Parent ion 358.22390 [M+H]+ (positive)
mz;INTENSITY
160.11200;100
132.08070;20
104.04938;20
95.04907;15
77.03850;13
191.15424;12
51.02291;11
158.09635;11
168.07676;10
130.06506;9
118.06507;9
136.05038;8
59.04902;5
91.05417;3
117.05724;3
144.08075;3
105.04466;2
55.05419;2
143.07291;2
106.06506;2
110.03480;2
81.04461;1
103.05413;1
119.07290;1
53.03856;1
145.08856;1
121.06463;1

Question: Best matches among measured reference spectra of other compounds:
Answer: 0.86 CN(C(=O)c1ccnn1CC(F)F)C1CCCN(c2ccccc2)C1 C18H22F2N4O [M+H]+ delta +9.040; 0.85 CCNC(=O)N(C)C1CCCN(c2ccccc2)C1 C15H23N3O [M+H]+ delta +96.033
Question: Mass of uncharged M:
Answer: 357.2165
Question: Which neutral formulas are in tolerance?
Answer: C19H27N5O2 (+0.4 ppm), C15H32FNO7 (+1.0 ppm), C14H27F4N5O (+4.1 ppm), C18H31NO6 (+4.2 ppm); 16 CHNOPSFCl formulas within 5 ppm
Question: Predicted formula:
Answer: C19H27N5O2
Question: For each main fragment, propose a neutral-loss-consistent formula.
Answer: 191.15424 C12H19N2+, 160.11200 C11H14N+, 158.09635 C11H12N+, 132.08070 C9H10N+, 104.04938 C7H6N+, 95.04907 C6H7O+, 77.03850 C6H5+, 51.02291 C4H3+
Question: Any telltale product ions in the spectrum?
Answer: 77.03850 = phenyl
Question: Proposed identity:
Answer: 3-[1-(2-methoxyethyl)-1H-pyrazol-3-yl]-1-methyl-1-(1-phenylpiperidin-3-yl)urea
Question: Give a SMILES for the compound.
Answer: COCCn1ccc(NC(=O)N(C)C2CCCN(c3ccccc3)C2)n1
Question: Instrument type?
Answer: Orbitrap ID-X, MSn scans merged into one pseudo-MS2
Question: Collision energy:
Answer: stepped or merged NCE 15/20/40/60
